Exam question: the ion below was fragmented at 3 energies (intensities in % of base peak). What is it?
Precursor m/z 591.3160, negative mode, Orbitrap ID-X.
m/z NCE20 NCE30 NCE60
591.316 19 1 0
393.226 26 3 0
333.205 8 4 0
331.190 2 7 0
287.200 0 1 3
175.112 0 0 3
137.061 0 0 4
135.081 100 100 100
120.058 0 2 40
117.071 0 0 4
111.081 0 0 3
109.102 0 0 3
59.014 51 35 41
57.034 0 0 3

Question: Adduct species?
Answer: [M-H]-
Question: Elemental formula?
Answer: C32H48O10
Question: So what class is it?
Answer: Prenol lipids / Triterpenoids
Question: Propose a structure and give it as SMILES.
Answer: CC(=O)OC(C)(C)CCC(=O)C(C)(O)C1C(O)CC2(C)C3CC=C(C(C)(C)C(=O)O)C(CC(=O)O)C3(C)C(=O)CC12C
